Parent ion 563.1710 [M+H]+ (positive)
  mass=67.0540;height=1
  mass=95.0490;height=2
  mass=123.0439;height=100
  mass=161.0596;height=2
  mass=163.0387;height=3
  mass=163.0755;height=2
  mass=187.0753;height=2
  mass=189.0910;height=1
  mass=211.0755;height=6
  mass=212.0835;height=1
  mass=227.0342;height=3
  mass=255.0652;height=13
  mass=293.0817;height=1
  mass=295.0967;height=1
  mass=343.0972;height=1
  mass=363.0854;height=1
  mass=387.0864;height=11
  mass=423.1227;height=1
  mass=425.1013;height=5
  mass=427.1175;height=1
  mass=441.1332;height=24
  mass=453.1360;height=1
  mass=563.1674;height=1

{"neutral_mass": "562.1628", "formula": "C34H26O8", "class": "Phenylpropanoids and polyketides > 2-arylbenzofuran flavonoids", "smiles": "CC1=CC2c3c(O)cc(-c4cc5ccc(O)cc5o4)cc3OC3(c4ccc(O)cc4O)Oc4cc(O)ccc4C(C1)C23", "name": "Albanol A", "reported_from": "Morus alba, Morus lhou, Sorocea bonplandii, Sorocea hilarii and others", "instrument": "Orbitrap ID-X", "collision_energy": "NCE 45%"}
